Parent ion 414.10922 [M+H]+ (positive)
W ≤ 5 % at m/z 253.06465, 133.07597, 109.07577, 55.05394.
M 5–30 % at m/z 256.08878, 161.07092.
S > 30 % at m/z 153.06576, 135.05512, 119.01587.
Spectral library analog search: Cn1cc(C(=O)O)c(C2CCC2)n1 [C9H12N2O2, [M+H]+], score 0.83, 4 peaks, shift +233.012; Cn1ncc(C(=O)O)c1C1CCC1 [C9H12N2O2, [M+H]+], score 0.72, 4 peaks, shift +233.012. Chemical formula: C18H18F3N3O3S. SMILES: O=C(Nc1ccccc1C(F)(F)F)c1c2c(nn1C1CCS(=O)(=O)C1)CCC2. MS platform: Orbitrap ID-X. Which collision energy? NCE 60.
